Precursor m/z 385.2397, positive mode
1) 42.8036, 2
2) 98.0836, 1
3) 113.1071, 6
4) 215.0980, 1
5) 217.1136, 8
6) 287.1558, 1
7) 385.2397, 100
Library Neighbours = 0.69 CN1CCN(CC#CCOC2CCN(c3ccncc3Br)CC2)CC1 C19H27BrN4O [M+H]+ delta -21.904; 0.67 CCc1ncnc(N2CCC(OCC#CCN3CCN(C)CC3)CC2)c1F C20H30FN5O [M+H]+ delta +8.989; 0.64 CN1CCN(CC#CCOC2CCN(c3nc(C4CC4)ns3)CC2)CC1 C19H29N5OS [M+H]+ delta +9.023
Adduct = [M+H]+
Candidate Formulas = C22H29FN4O (-0.3 ppm), C14H31ClF2N8 (-1.1 ppm), C19H30F2N4O2 (-3.3 ppm), C17H32N6O2S (+4.4 ppm); 23 CHNOPSFCl formulas within 5 ppm
Formula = C22H29FN4O
Fragments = 217.1136 C13H14FN2+; 113.1071 C6H13N2+
Rdbe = 10
Smiles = CN1CCN(CC#CCOC2CCN(Cc3ccc(C#N)cc3F)CC2)CC1
Instrument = Orbitrap ID-X
Collision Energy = 20% (normalized)
